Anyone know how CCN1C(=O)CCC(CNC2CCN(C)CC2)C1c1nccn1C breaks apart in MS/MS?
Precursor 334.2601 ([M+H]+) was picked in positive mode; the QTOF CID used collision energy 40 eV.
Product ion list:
**+++ [30-100%]** 163.0873
**++ [5-30%]** 98.0970	208.1449	96.0815	135.0925	121.0769	83.0609	127.1237	138.0922	190.1345	84.0810
**+ [0-5%]** 70.0659
Collision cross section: 177.7
